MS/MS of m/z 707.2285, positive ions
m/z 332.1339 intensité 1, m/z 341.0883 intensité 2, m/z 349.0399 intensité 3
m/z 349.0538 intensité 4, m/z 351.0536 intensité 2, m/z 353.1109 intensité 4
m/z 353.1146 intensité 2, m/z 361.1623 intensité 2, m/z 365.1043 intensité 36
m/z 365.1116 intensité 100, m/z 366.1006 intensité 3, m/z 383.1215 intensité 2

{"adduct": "[2M+Na]+", "formula": "C16H17F3N2O3", "instrument": "Bruker timsTOF Pro 2", "collision_energy": "20 eV", "ccs": "241.1"}
